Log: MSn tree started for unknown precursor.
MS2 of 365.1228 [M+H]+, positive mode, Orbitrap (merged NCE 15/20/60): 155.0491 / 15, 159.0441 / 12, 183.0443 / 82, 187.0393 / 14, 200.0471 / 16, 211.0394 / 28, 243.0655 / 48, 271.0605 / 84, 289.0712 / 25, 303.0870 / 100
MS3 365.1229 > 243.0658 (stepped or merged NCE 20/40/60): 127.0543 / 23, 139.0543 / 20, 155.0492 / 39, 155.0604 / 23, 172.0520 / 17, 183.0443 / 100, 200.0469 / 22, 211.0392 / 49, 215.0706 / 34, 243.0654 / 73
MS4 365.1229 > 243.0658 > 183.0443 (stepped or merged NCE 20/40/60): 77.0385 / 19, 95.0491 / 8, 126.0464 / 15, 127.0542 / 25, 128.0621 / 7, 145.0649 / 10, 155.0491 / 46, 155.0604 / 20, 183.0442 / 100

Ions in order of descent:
C18H21O8+ -(C4H10O4)-> C14H11O4+ -(C2H4O2)-> C12H7O2+
formula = C18H20O8
class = Indanes / Indanones
smiles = C1(CC(=O)OC)CC2(C(=O)c3c(O)cccc3C2(O)C(=O)OC)C(C)O1
